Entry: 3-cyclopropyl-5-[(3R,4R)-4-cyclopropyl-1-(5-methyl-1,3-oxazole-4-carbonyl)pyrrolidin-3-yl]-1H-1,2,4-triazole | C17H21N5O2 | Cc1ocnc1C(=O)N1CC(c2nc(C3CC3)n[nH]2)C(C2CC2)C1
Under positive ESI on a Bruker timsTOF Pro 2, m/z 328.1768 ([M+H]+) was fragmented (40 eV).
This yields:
110.0241 100 C5H4NO2+
110.0719 6 C5H8N3+
122.0716 2 C6H8N3+
123.0796 3 C8H11O+
136.0874 6 C7H10N3+
148.0876 7 C8H10N3+
160.0874 3 C9H10N3+
174.1035 5 C10H12N3+
175.1016 4
186.1032 2 C11H12N3+
187.1108 3
189.1189 3
190.1345 25 C11H16N3+
202.1346 9 C12H16N3+
219.1613 6 C12H19N4+
CCS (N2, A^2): 177.2
